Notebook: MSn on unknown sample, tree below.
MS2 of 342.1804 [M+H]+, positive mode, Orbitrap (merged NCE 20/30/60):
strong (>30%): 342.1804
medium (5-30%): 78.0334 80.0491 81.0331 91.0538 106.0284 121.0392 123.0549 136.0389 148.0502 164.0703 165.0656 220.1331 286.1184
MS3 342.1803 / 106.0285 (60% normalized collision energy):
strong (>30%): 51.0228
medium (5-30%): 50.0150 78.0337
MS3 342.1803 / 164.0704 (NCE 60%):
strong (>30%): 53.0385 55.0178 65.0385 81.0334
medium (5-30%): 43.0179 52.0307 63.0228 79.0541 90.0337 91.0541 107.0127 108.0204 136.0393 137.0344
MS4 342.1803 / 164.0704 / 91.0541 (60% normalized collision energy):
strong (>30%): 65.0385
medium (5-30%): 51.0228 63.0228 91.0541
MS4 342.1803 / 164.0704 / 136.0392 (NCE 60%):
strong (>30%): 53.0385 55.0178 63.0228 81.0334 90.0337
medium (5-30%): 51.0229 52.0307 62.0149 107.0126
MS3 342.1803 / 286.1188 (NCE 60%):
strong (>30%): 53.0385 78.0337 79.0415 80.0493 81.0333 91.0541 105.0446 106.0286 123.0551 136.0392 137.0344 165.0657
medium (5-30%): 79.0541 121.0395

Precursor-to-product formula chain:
C19H24N3O3+, minus C13H20N2O2 gives C6H4NO+
C19H24N3O3+, minus C10H14N2O gives C9H10NO2+, minus C2H3NO2 gives C7H7+
C19H24N3O3+, minus C10H14N2O gives C9H10NO2+, minus C2H4 gives C7H6NO2+
C19H24N3O3+, minus C4H8 gives C15H16N3O3+
Q: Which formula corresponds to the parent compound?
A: C19H23N3O3
Q: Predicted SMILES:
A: CCCCOc1ccc(C=NNC(=O)c2cccnc2)cc1OCC
Q: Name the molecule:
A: N'-(4-butoxy-3-ethoxybenzylidene)nicotinohydrazide
